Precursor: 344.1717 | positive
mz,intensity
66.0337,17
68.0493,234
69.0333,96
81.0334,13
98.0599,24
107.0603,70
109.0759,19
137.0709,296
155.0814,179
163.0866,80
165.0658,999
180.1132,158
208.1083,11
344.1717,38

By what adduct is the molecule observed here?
[M+H]+
Top-ranked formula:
C17H21N5O3
Which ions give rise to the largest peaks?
165.0658 C8H9N2O2+, 137.0709 C7H9N2O+, 68.0493 C4H6N+
Annotated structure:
Cc1ncn(CC(=O)NCCn2nc(C3CC3)ccc2=O)c(=O)c1C
MS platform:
Orbitrap ID-X
Which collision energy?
stepped or merged NCE 20/30/60
